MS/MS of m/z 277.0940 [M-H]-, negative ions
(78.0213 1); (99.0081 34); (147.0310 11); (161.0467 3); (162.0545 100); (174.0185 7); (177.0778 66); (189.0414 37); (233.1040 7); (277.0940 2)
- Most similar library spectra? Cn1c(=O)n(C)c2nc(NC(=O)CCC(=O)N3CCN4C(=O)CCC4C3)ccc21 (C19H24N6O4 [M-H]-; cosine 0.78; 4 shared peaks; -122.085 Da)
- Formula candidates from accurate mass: C12H14N4O4 (-0.8 ppm), C12H22O3S2 (+0.9 ppm), C8H18F3N2O3P (+2.0 ppm), C9H15FN4O5 (-4.9 ppm); 24 CHNOPSFCl formulas within 10 ppm
- Formula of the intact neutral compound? C12H14N4O4
- Formula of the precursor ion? C12H13N4O4-
- Annotate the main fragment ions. 189.0414 C8H5N4O2-, 177.0778 C8H9N4O-, 99.0081 C4H3O3-
- Double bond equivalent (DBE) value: 8
- What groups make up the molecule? carboxylic acid; amide; pyridine; imidazole
- Deduced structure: Cn1c(=O)n(C)c2nc(NC(=O)CCC(=O)O)ccc21
- Which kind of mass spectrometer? Bruker timsTOF Pro 2
- Energy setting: stepped 20/40/60 eV
- Collision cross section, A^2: 170.6
